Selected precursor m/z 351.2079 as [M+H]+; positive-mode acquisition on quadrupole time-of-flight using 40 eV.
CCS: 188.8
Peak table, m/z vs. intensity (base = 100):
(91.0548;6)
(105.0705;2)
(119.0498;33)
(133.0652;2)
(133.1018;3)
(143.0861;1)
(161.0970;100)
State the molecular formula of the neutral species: C22H26N2O2
Annotated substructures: lactam, secondary amine, benzene ring
Write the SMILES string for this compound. CC1(C)Cc2cccc(CNCc3cccc(N4CCCC4=O)c3)c2O1
